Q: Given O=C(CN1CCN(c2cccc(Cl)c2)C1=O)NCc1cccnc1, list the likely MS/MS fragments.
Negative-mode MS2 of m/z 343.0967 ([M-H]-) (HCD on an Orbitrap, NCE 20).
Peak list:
strong (>30%): 190.0612 216.0768 343.0956
medium (5-30%): 126.0108 160.0870 189.0537 190.0974 209.0474
weak (<5%): 82.0293
